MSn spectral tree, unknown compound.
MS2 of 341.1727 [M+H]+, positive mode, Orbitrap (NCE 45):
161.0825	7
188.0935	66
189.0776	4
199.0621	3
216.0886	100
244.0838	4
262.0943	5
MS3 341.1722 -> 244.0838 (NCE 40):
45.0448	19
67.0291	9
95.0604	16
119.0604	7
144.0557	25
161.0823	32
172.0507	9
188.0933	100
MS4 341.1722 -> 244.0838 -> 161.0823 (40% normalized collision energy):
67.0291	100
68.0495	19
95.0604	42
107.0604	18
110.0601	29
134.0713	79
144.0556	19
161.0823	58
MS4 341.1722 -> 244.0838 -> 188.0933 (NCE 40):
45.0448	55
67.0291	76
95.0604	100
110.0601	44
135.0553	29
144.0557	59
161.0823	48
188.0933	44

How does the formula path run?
C17H21N6O2+ -(C6H11N)-> C11H10N5O2+ -(C2O2)-> C9H10N5+
Question: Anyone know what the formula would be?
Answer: C17H20N6O2
Question: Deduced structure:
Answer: Cc1cc(Nc2cc(N)ncn2)c(=O)n2c1C(=O)NC21CCCCC1
Question: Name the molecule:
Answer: Tomivosertib
